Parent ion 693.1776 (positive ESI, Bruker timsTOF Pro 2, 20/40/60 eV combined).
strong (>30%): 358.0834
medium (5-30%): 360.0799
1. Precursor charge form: [2M+Na]+
2. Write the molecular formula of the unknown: C15H17N3O4S
3. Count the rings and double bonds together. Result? 9
